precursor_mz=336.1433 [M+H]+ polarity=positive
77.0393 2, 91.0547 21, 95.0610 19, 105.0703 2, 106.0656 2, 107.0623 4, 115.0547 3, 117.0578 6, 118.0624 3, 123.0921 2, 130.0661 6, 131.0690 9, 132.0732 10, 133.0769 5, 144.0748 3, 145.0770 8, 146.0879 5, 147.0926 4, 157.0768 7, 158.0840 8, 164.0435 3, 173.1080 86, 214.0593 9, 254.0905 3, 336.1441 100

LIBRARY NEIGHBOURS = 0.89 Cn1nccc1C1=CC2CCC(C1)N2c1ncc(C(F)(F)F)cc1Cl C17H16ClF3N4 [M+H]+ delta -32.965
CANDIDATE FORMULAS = C12H22ClN5O4 (0.0 ppm), C16H16F3N5 (+0.7 ppm), C12H24F3NO4S (-5.3 ppm); 51 CHNOPSFCl formulas within 10 ppm
FORMULA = C16H16F3N5
FRAGMENTS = 214.0593 C9H7F3N3+; 173.1080 C11H13N2+; 157.0768 C10H9N2+; 145.0770 C9H9N2+; 133.0769 C8H9N2+; 130.0661 C9H8N+; 107.0623 C6H7N2+; 91.0547 C7H7+
GROUPS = pyrrolidine; pyrazole; trifluoromethyl
SMILES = Cn1nccc1C1=CC2CCC(C1)N2c1ccc(C(F)(F)F)nn1
INSTRUMENT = Bruker timsTOF Pro 2
COLLISION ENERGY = stepped 20/40/60 eV
CCS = 177.1
